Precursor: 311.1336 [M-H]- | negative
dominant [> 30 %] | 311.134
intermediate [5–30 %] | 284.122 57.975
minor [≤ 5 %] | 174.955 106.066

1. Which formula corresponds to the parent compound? C17H20N4S
2. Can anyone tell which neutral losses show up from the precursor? CHN (hydrogen cyanide) to 284.122
3. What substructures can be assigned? aniline nitrogen, nitrile, benzene ring
4. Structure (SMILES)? Cc1cccc(NC2=NC(=S)N(CC#N)C23CCCCC3)c1
5. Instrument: Orbitrap ID-X
6. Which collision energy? stepped or merged NCE 20/45/60
